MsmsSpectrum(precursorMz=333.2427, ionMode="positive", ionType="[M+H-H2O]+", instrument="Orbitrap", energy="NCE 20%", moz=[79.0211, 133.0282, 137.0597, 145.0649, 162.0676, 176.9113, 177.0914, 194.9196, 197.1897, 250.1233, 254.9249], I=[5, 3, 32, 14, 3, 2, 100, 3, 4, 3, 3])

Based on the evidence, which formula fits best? C21H34O4
Give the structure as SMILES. O(C)c1cc(CCC(=O)CC(O)CCCCCCCCC)ccc1O
Annotated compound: 10-Gingerol
